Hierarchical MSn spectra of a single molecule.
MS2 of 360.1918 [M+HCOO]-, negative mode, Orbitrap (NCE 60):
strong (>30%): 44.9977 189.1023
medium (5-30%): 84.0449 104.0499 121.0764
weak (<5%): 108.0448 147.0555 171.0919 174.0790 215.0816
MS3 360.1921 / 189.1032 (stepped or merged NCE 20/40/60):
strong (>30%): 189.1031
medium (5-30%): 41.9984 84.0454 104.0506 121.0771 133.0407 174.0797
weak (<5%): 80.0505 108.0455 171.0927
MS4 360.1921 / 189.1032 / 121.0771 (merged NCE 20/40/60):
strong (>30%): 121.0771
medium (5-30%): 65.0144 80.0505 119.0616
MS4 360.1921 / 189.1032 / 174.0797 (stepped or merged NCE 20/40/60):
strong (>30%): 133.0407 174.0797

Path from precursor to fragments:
C19H26N3O4-, minus C8H13NO3 gives C11H13N2O-, minus C4H4O gives C7H9N2-
C19H26N3O4-, minus C8H13NO3 gives C11H13N2O-, minus CH3 gives C10H10N2O-
- Determine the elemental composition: C18H25N3O2
- Report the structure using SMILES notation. Cc1ccc(NC(=O)NC2CCCCC2)cc1NC(=O)C1CC1
- Name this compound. N-(5-{[(cyclohexylamino)carbonyl]amino}-2-methylphenyl)cyclopropanecarboxamide
